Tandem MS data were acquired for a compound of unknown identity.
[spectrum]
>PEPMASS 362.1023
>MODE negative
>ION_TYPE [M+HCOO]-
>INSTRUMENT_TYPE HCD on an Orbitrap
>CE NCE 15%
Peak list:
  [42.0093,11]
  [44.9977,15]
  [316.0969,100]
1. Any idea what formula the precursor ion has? C16H17ClN5O3-
2. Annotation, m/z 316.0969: C15H15ClN5O-
3. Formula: C15H16ClN5O
4. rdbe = 10
5. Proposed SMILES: CCCn1nnnc1NCc1ccc(-c2ccccc2Cl)o1
